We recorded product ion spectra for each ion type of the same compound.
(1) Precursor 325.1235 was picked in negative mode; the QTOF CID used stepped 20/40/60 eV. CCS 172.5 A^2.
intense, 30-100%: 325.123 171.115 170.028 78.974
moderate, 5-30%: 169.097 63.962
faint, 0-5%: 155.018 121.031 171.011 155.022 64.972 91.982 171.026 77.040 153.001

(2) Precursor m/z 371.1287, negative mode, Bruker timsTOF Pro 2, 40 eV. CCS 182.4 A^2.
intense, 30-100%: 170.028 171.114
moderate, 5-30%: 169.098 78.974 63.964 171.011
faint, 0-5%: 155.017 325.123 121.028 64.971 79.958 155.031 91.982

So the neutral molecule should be 326.1308 from 325.1235 as [M-H]-; 326.1305 from 371.1287 as [M+HCOO]-.
{"formula": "C15H22N2O4S", "fragments": "from the [M-H]- precursor, 171.115 C8H15N2O2-; 170.028 C7H8NO2S-; 169.097 C8H13N2O2-; 78.974 HNO2S-; 63.962 O2S-", "smiles": "c1ccccc1CS(=O)(=O)N1CCC(C(=O)NCCO)CC1"}
